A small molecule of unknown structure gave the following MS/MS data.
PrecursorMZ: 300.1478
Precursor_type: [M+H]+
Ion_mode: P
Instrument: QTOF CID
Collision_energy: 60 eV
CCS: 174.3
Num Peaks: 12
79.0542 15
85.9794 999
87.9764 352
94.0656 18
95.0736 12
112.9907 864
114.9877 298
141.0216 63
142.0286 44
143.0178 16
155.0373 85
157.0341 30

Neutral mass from [M+H]+: 300.1478 - 1.0073 = 299.1405 Da.
Formula: C14H22ClN3O2, +1.6 ppm, RDBE 5 (one of 27 candidates at 10 ppm).
Key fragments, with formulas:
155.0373 C7H8ClN2+, loss of C7H15NO2
141.0216 C6H6ClN2+, loss of C8H17NO2
112.9907 C4H2ClN2+, loss of C10H21NO2
Which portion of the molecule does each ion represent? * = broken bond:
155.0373 *c1nc(C(C)C)ncc1Cl
112.9907 *c1ncc(Cl)c(*)n1
Formula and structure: C14H22ClN3O2; CC(C)CC(O)CNC(=O)c1nc(C(C)C)ncc1Cl
